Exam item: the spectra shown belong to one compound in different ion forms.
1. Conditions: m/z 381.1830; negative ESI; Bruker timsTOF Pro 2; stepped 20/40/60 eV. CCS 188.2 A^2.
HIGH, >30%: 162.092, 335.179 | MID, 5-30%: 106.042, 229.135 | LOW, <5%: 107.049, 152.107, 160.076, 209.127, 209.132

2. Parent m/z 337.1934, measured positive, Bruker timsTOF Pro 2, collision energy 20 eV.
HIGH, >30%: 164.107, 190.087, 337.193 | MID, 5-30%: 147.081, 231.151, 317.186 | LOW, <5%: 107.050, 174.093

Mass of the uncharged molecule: 336.1848 from 381.1830 as [M+HCOO]-; 336.1861 from 337.1934 as [M+H]+.
Formula: C18H25FN2O3
Fragments: from the [M+H]+ precursor, 317.186 C18H25N2O3+, 231.151 C11H20FN2O2+, 190.087 C11H12NO2+, 164.107 C10H14NO+, 107.050 C7H7O+
Smiles: CC1CN(C(=O)NCC2(CF)CCOCC2)Cc2ccccc2O1
